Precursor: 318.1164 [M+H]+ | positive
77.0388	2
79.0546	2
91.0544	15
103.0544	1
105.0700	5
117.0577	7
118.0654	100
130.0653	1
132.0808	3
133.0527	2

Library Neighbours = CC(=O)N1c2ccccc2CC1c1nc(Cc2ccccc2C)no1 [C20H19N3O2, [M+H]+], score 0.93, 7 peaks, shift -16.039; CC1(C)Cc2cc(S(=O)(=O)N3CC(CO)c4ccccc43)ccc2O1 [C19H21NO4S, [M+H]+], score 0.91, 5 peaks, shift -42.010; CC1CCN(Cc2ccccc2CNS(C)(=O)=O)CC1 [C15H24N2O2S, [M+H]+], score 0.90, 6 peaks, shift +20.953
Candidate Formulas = C17H19NO3S (+1.8 ppm), C14H17F2NO5 (+5.2 ppm), C8H18F2N5O4P (+8.4 ppm); 49 CHNOPSFCl formulas within 10 ppm
Formula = C17H19NO3S
Fragments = 132.0808 C9H10N+, 118.0654 C8H8N+, 117.0577 C8H7N+, 105.0700 C8H9+, 91.0544 C7H7+
Diagnostic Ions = 91.0544 = benzyl/tropylium; 77.0388 = phenyl
Smiles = COc1ccc(C)cc1S(=O)(=O)N1c2ccccc2CC1C
Name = 1-(2-methoxy-5-methylbenzenesulfonyl)-2-methyl-2,3-dihydro-1H-indole
Instrument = Bruker timsTOF Pro 2
Collision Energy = 60 eV
Ccs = 170.3
